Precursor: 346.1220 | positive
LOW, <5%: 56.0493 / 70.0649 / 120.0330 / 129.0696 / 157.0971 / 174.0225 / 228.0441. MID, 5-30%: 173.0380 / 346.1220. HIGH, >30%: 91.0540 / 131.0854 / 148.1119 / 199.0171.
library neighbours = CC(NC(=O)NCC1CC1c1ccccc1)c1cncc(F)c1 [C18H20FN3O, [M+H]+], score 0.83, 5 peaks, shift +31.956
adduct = [M+H]+
neutral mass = 345.1147
candidate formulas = C17H19N3O3S (0.0 ppm), C11H25Cl2N5OS (-2.8 ppm), C14H17F6NO2 (-4.7 ppm); 36 CHNOPSFCl formulas within 5 ppm
formula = C17H19N3O3S
smiles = c1cc(NC(=O)N2CC(C)(c3ccccc3)C2)ncc1S(C)(=O)=O
instrument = Orbitrap ID-X
collision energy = 30% (normalized)
